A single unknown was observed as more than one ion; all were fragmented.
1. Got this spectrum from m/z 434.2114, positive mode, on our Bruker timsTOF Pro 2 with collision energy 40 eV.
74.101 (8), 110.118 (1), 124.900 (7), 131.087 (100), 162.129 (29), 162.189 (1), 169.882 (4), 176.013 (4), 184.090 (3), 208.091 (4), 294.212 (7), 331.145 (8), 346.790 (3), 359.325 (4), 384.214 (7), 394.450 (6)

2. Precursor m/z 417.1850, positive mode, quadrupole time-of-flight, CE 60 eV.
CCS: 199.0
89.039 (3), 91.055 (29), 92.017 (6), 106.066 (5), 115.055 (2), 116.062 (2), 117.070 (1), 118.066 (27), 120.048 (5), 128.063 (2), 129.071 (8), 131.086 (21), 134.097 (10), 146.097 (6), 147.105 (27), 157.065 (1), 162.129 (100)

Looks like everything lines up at 416.1776 from 434.2114 as [M+NH4]+; 416.1777 from 417.1850 as [M+H]+ neutral.
1. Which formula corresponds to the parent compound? C22H28N2O4S
2. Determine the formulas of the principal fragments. from the [M+NH4]+ precursor, 131.087 C10H11+
3. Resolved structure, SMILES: C1Cc2ccccc2CC1(O)C(=O)NCc1ccc(S(=O)(=O)N(CC)CC)cc1
